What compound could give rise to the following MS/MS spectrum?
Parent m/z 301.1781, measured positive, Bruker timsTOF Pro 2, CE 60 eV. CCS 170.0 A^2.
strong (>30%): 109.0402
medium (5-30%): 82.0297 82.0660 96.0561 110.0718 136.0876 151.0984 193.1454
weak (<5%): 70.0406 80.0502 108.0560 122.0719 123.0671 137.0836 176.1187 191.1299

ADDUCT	[M+H]+
FORMULA	C15H20N6O
SMILES	Cc1[nH]ncc1C(=O)N1CCC(c2nncn2C2CC2)CC1
